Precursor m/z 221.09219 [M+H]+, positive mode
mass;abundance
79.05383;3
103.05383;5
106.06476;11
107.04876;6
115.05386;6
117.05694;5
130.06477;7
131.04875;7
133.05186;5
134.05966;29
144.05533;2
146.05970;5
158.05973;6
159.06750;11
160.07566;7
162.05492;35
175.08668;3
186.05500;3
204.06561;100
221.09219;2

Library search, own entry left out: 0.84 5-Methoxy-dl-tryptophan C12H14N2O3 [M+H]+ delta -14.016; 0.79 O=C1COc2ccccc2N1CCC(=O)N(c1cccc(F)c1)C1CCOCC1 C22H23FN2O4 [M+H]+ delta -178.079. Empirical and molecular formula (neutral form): C11H12N2O3. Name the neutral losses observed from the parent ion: H3N (ammonia) to 204.06561. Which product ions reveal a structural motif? 130.06477 = indolylmethyl (quinolinium). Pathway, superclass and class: Amino acids and Peptides; Small peptides. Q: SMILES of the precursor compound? NC(Cc1c[nH]c2ccc(O)cc12)C(=O)O. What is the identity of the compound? 5-hydroxy-L-tryptophan. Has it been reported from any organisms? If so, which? Homo sapiens. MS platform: Orbitrap ID-X. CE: stepped or merged NCE 15/20/60.
